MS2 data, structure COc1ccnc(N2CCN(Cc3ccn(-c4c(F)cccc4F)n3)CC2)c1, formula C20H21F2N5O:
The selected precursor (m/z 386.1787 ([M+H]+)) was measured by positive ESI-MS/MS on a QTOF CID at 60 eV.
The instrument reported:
# mass | Relative
93.022 | 4
108.045 | 37
108.069 | 16
119.061 | 4
120.025 | 7
125.072 | 6
133.077 | 5
136.064 | 12
140.031 | 36
146.041 | 3
148.032 | 4
149.072 | 8
151.087 | 100
153.039 | 35
162.079 | 4
164.032 | 5
166.047 | 16
173.052 | 10
177.103 | 14
193.058 | 62
